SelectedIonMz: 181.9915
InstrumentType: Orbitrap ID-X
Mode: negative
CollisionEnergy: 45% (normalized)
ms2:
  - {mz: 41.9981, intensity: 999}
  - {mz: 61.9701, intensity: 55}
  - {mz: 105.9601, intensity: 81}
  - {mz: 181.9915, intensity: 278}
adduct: [M-H]-
candidate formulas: C5H7F2NS2 (-0.1 ppm), C7H5NO3S (-1.3 ppm), C4H3F2NO5 (+4.6 ppm)
formula: C7H5NO3S
fragments: 105.9601 CNO3S-; 61.9701 NOS-; 41.9981 CNO-
class: Organoheterocyclic compounds / Benzothiazoles
smiles: O=C1NS(=O)(=O)c2ccccc21
name: saccharin
